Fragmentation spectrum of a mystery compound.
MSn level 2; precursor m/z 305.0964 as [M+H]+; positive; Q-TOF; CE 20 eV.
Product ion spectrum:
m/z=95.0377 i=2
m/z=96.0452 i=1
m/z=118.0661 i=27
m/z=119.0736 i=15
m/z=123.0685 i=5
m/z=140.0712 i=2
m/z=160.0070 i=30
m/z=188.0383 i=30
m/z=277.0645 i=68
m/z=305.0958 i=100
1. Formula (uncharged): C15H16N2O3S
2. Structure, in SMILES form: S(=O)(=O)(c1ccc(OCC)nc1)N1CCc2ccccc21
3. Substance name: 1-[(6-ethoxypyridin-3-yl)sulfonyl]-2,3-dihydro-1H-indole
